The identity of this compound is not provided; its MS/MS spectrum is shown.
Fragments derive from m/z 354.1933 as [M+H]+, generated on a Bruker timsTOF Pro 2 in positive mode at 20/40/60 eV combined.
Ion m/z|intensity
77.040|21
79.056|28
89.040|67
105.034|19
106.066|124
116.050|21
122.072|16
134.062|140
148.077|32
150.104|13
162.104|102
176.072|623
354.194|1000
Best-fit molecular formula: C19H23N5O2
Name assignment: N-[(4,5-dicyclopropyl-4H-1,2,4-triazol-3-yl)methyl]-4-(acetamidomethyl)benzamide
In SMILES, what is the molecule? CC(=O)NCc1ccc(C(=O)NCc2nnc(C3CC3)n2C2CC2)cc1
